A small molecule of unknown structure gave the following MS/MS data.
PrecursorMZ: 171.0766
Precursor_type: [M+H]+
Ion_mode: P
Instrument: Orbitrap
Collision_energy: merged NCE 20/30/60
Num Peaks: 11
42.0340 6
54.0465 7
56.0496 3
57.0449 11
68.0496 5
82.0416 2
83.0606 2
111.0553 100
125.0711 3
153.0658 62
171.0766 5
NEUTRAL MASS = 170.0691
PRECURSOR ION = C7H11N2O3+
FRAGMENTS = 153.0658 C7H9N2O2+, 111.0553 C5H7N2O+, 57.0449 C2H5N2+
NEUTRAL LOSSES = H2O (water) to 153.0658; C2H4O2 (acetic acid) to 111.0553
FORMULA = C7H10N2O3
RDBE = 4
GROUPS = carboxylic acid; lactam
SMILES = CC1=NNC(=O)C1CCC(=O)O
